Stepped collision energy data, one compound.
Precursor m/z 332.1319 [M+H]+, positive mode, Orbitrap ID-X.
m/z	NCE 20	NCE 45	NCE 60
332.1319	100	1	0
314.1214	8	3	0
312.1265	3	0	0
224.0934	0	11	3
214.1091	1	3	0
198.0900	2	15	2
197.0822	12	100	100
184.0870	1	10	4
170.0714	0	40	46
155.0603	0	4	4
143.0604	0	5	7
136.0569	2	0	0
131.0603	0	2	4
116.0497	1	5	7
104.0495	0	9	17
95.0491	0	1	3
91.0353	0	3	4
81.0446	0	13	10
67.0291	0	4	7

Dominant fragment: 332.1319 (C16H16F2N5O+) at low energy, 197.0822 (C11H9N4+) at high energy.
FRAGMENTS	224.0934 C12H10N5+; 198.0900 C11H10N4+; 197.0822 C11H9N4+
FORMULA	C16H15F2N5O
SMILES	Cn1nc(-c2ccccc2)c2c(NC(=O)C3CC3C(F)F)[nH]nc21
